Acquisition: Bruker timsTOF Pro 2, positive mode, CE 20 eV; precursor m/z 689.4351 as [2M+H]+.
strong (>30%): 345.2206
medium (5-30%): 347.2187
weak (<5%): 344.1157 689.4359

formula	C17H32N2O3S
